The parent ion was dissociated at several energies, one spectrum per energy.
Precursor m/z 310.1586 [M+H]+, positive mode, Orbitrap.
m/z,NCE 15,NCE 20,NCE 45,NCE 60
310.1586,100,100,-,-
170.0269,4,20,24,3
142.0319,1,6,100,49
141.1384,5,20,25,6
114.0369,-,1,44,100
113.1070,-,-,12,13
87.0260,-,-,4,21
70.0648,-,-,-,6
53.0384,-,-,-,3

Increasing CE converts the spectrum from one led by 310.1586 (C15H24N3O2S+) to one led by 114.0369 (C5H8NS+).
From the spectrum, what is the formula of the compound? C15H23N3O2S
Output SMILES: Cc1sc(=O)n(CC(=O)N2CCC(N3CCCC3)C2)c1C
